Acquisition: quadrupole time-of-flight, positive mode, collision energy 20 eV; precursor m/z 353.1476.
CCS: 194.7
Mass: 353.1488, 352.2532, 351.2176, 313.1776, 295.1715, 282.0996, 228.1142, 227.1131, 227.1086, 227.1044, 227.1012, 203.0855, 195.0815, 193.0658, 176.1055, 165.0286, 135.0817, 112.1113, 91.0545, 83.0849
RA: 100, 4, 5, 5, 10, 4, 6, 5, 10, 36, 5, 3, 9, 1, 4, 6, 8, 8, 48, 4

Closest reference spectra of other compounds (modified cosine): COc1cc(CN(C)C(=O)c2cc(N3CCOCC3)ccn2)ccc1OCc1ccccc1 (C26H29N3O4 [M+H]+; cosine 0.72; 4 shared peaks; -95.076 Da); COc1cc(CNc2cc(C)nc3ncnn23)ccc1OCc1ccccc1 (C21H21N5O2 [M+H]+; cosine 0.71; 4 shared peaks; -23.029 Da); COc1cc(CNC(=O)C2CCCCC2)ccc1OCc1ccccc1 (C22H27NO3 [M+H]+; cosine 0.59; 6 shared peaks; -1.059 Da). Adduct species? [M+Na]+. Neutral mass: 330.1580. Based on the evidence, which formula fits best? C18H22N2O4. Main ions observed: 282.0996 C16H14N2O3+, 165.0286 C7H5N2O3+, 135.0817 C9H11O+, 91.0545 C7H7+, 83.0849 C6H11+. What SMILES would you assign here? CCOC1CC(OC(=O)c2cnc3onc(CC)c3c2)C12CCC2.
